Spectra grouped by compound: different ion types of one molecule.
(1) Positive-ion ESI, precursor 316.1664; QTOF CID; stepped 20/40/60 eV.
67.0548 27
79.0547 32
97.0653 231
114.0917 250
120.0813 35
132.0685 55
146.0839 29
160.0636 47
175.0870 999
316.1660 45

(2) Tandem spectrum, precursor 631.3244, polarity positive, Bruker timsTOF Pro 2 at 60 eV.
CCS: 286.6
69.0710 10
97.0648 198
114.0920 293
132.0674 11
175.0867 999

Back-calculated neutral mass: 315.1591 from 316.1664 as [M+H]+, 315.1586 from 631.3244 as [2M+H]+.
Formula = C17H21N3O3
Fragments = from the [2M+H]+ precursor, 175.0867 C10H11N2O+; 114.0920 C6H12NO+; 97.0648 C6H9O+
Name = 2-amino-N-[4-methyl-3-(1,3-oxazol-2-yl)phenyl]-2-(oxan-4-yl)acetamide
Smiles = C(=O)(Nc1ccc(C)c(-c2ncco2)c1)C(N)C1CCOCC1
